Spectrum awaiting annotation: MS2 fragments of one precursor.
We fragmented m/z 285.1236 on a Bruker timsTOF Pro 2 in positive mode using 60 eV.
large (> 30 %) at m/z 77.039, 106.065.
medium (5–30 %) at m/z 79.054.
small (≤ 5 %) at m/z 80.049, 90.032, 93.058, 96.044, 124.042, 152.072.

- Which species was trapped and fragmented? [M+H]+
- Empirical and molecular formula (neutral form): C16H16N2O3
- Structure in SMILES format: O=C(CNc1ccccc1)Nc1cccc2c1OCCO2
